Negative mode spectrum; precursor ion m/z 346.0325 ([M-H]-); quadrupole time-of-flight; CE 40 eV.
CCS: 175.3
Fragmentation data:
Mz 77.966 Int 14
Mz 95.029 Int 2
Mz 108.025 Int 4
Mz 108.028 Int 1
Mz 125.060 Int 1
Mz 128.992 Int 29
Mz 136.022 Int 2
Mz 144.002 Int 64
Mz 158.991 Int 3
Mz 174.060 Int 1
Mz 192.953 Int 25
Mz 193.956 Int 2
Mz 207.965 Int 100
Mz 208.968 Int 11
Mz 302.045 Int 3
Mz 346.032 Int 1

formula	C14H15ClFNO4S
smiles	O=C(O)C1CC12CCN(S(=O)(=O)c1cc(F)ccc1Cl)CC2
name	6-(2-chloro-5-fluorobenzenesulfonyl)-6-azaspiro[2.5]octane-1-carboxylic acid
